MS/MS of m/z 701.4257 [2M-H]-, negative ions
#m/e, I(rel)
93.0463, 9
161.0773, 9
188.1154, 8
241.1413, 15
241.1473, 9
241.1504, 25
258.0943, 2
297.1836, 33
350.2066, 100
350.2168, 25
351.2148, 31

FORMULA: C19H25N7
FRAGMENTS: 350.2066 C19H24N7-; 241.1473 C14H17N4-; 93.0463 C5H5N2-
SMILES: CCc1nc(CN2Cc3cnn(-c4ccncc4)c3CC(C)(C)C2)n[nH]1
INSTRUMENT: Bruker timsTOF Pro 2
COLLISION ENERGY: 60 eV
CCS: 264.8
